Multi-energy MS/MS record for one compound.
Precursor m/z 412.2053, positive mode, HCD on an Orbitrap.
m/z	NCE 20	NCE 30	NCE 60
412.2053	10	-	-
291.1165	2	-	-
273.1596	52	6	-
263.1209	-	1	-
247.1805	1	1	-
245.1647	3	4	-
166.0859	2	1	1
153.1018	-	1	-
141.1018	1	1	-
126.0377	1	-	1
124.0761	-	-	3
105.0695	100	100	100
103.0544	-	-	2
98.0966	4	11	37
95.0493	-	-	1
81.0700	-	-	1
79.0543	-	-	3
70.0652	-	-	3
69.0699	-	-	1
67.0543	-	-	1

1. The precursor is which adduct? [M+H]+
2. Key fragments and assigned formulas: 273.1596 C16H21N2O2+; 105.0695 C8H9+; 98.0966 C6H12N+
3. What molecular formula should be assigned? C23H29N3O2S
4. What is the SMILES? CSc1cccc(NC(=O)N2CCCC(C)(C(=O)NCc3ccc(C)cc3)C2)c1
5. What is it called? 3-METHYL-N3-[(4-METHYLPHENYL)METHYL]-N1-[3-(METHYLSULFANYL)PHENYL]PIPERIDINE-1,3-DICARBOXAMIDE
